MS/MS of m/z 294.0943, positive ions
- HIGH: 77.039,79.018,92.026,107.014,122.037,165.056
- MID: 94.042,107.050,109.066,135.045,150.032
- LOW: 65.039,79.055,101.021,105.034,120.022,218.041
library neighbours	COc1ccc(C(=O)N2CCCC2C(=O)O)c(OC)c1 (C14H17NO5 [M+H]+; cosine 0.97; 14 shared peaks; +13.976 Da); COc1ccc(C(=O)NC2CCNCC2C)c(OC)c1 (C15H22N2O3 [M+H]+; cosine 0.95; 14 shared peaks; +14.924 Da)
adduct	[M+H]+
formula	C15H13F2NO3
fragments	218.041 C12H6F2NO+, 165.056 C9H9O3+, 79.055 C6H7+, 77.039 C6H5+
diagnostic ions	77.039 = phenyl
groups	amide; methoxy; benzene ring; aryl fluoride
smiles	COc1ccc(OC)c(C(=O)Nc2cc(F)ccc2F)c1
instrument	Bruker timsTOF Pro 2
collision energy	60 eV
ccs	161.9
